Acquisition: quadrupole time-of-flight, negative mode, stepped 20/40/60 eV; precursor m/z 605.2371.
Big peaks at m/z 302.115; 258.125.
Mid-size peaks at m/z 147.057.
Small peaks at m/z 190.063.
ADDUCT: [2M-H]-
FORMULA: C15H17N3O4
NAME: 2-[1-(3-methyl-2-oxo-2,3-dihydro-1H-1,3-benzodiazole-5-carbonyl)pyrrolidin-2-yl]acetic acid
SMILES: Cn1c(=O)[nH]c2ccc(C(=O)N3CCCC3CC(=O)O)cc21
